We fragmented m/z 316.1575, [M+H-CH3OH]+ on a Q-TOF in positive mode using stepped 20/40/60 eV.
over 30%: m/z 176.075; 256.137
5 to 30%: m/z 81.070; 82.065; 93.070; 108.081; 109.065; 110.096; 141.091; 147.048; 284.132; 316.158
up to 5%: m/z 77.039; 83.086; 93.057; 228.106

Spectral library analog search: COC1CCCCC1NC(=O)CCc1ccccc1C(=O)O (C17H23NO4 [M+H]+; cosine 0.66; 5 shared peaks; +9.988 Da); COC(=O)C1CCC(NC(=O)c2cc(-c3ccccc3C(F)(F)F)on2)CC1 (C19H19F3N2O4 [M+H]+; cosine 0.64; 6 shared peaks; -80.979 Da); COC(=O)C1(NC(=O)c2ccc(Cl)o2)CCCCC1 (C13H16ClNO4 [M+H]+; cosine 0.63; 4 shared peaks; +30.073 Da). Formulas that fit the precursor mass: C16H29NO5S (-0.6 ppm), C17H25N5OS (-4.4 ppm), C14H26FN5O2S (-7.7 ppm); 40 CHNOPSFCl formulas within 10 ppm. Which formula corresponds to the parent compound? C16H29NO5S. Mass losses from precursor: CH4O (methanol) to 284.132. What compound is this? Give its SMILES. COC(=O)C1CC12CCN(S(=O)(=O)CC(CC(C)C)OC)CC2.
